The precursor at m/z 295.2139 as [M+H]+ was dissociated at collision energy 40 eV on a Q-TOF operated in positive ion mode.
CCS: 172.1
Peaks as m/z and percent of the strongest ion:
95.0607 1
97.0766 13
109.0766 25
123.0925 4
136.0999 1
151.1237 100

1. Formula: C15H26N4O2
2. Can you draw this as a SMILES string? CN(CCN1CCOC1=O)Cc1cn(C)nc1C(C)(C)C
